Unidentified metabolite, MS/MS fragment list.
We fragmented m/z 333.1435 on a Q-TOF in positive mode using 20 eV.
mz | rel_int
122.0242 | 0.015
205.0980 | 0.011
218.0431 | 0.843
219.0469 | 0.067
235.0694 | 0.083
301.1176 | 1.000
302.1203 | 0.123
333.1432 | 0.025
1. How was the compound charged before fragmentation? [M+H]+
2. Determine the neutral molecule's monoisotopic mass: 332.1348
3. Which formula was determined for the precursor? C15H20F3N2O3+
4. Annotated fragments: 301.1176 C14H16F3N2O2+; 235.0694 C9H10F3N2O2+; 218.0431 C9H7F3NO2+
5. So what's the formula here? C15H19F3N2O3
6. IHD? 6
7. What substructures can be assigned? amide, methoxy, pyridine, trifluoromethyl
8. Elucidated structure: COC1(CNC(=O)c2cccnc2OC(C)C(F)(F)F)CCC1
